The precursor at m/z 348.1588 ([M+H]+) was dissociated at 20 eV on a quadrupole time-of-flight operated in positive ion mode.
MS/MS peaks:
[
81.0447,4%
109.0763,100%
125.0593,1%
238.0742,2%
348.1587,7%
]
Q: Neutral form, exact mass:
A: 347.1513
Q: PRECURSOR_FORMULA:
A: C17H23ClN5O+
Q: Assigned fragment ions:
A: 109.0763 C6H9N2+, 81.0447 C4H5N2+
Q: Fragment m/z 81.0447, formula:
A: C4H5N2+
Q: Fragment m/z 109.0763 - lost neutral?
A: C11H14ClN3O
Q: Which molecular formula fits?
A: C17H22ClN5O
Q: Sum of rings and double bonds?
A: 9
Q: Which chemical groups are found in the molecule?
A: amide, tertiary amine, pyridine, pyrazole, aryl chloride
Q: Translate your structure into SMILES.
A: CCn1cc(CN2CCCN(C(=O)c3ccc(Cl)cn3)CC2)cn1
